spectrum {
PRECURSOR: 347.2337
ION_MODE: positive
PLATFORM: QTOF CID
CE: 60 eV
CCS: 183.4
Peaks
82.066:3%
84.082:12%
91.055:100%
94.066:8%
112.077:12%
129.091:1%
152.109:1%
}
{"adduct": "[M+H]+", "precursor_ion": "C20H31N2O3+", "formula": "C20H30N2O3", "smiles": "CC(C)(C)C(=O)N1CCC(C(=O)N(CCO)Cc2ccccc2)CC1", "name": "N-benzyl-1-(2,2-dimethylpropanoyl)-N-(2-hydroxyethyl)piperidine-4-carboxamide"}
